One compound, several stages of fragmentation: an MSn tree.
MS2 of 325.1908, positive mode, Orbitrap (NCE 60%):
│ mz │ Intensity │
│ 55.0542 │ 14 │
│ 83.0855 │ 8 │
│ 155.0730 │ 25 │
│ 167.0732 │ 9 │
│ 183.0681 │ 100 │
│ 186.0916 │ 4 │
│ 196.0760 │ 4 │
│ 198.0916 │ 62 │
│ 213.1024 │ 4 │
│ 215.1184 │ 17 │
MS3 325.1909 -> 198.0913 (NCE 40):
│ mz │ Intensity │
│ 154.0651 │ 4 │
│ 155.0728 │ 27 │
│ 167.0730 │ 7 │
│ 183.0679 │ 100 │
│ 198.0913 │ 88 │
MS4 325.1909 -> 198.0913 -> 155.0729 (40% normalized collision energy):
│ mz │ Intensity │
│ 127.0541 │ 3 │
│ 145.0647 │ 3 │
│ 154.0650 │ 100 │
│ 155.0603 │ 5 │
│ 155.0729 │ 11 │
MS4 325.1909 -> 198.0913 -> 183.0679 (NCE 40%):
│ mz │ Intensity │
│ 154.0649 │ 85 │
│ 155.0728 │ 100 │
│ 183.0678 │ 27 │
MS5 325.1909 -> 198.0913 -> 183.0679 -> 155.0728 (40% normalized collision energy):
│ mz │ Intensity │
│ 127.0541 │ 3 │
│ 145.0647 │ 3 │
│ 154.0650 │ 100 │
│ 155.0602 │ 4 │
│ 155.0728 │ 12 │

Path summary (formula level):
C20H25N2O2+ -(C7H13NO)-> C13H12NO+ -(C2H3O)-> C11H9N+
C20H25N2O2+ -(C7H13NO)-> C13H12NO+ -(CH3)-> C12H9NO+ -(CO)-> C11H9N+
{"adduct": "[M+H]+", "formula": "C20H24N2O2", "smiles": "COc1ccc(-c2ncccc2CNC(=O)CC2CCCC2)cc1", "name": "2-CYCLOPENTYL-N-{[2-(4-METHOXYPHENYL)PYRIDIN-3-YL]METHYL}ACETAMIDE"}
